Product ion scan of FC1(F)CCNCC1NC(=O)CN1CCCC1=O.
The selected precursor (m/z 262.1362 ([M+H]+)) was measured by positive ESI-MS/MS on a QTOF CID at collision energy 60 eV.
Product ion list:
98.0606:100 "C5H8NO+"; 70.0661:66 "C4H8N+"; 69.0344:24 "C4H5O+"; 68.0502:10 "C4H6N+"; 120.0629:10 "C5H8F2N+"; 80.0505:3; 100.0562:3 "C5H7FN+"
